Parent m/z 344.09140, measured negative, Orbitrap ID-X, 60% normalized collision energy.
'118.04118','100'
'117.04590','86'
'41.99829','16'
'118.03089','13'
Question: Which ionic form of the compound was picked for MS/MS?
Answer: [M+Cl]-
Question: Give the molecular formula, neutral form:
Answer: C16H15N5O2
Question: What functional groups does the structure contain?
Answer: amide; methoxy; benzene ring
Question: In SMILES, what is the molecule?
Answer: c1cccc2nn(CC(=O)NN=Cc3ccccc3OC)nc12
